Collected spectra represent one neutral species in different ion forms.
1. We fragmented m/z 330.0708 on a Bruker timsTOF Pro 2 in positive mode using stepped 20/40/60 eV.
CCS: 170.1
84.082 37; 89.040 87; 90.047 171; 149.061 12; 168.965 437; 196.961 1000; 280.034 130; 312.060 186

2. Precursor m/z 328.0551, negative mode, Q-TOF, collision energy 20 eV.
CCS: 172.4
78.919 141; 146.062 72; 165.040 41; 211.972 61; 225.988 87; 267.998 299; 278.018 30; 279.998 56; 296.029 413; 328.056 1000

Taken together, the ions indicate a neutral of 329.0635 from 330.0708 as [M+H]+, 329.0624 from 328.0551 as [M-H]-.
FORMULA	C14H20BrNO3
FRAGMENTS	from the [M-H]- precursor, 296.029 C13H15BrNO2-; 267.998 C11H11BrNO2-; 225.988 C9H9BrNO-; 146.062 C9H8NO-; 78.919 Br-
SMILES	COCCC(C)(O)CNC(=O)c1ccc(Br)c(C)c1
